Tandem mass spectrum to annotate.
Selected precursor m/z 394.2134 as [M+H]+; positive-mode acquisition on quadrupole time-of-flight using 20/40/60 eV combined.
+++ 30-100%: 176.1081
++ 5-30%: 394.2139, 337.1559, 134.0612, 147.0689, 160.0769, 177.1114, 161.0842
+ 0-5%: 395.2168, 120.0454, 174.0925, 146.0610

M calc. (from [M+H]+): 394.2134 - 1.0073 = 393.2061 Da
The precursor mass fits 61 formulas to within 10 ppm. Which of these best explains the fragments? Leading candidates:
C23H27N3O3 +2.2 ppm, 98%
C18H28ClN7O +4.4 ppm, 93%
C17H28N7O2P +4.9 ppm, 98%
Rather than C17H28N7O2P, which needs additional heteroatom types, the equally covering C23H27N3O3 is selected (+2.2 ppm, RDBE 12).
Consistent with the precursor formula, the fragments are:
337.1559 C20H21N2O3+, loss of C3H7N
176.1081 C11H14NO+, loss of C12H14N2O2
161.0842 C10H11NO+, loss of C13H17N2O2
160.0769 C10H10NO+, loss of C13H18N2O2
147.0689 C9H9NO+, loss of C14H19N2O2
134.0612 C8H8NO+, loss of C15H20N2O2
120.0454 C7H6NO+, loss of C16H22N2O2
Substructures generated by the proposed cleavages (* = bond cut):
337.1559 *C(=O)c1cccc(CNC(=O)CN2CC(CC)Oc3ccccc32)c1
176.1081 *CN1CC(CC)Oc2ccccc21
160.0769 *c1cccc(C(=O)NC2CC2)c1
120.0454 *NC(=O)c1cccc(*)c1
It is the C23H27N3O3 compound drawn as CCC1CN(CC(=O)NCc2cccc(C(=O)NC3CC3)c2)c2ccccc2O1.
